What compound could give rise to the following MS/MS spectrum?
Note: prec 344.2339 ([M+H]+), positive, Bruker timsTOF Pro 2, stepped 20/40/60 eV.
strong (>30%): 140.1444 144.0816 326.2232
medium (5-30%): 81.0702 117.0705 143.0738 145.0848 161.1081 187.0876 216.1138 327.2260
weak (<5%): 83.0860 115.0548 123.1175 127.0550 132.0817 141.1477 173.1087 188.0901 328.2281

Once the [M+H]+ adduct is accounted for, M = 344.2339 - 1.0073 = 343.2266 Da.
Q: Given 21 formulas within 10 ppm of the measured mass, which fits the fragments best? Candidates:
C20H29N3O2 +1.9 ppm, 71%
C15H29F4N3O +5.7 ppm, 28%
C13H26FN9O +6.4 ppm, 40%
C16H25N9 +9.7 ppm, 60%
C25H29N -9.8 ppm, 58%
With C20H29N3O2, the peak at m/z 187.0876 becomes C11H11N2O+; with C16H25N9 it stays unassigned.
Fragment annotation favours C20H29N3O2, with a +1.9 ppm error and RDBE of 8.
How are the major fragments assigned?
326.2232 C20H28N3O+, loss of water (H2O)
216.1138 C12H14N3O+, loss of C8H16O
187.0876 C11H11N2O+, loss of C9H19NO
144.0816 C10H10N+, loss of C10H20N2O2
143.0738 C10H9N+, loss of C10H21N2O2
140.1444 C9H18N+, loss of C11H12N2O2
81.0702 C6H9+, loss of C14H21N3O2
Possible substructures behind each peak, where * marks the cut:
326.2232 *C(C)(CNC(=O)NCCc1c[nH]c2ccccc12)C1CCCCC1
216.1138 *CNC(=O)NCCc1c[nH]c2ccccc12
187.0876 *C(=O)NCCc1c[nH]c2ccccc12
144.0816 *CCc1c[nH]c2ccccc12
This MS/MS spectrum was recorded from CC(O)(CNC(=O)NCCc1c[nH]c2ccccc12)C1CCCCC1, which has the formula C20H29N3O2.
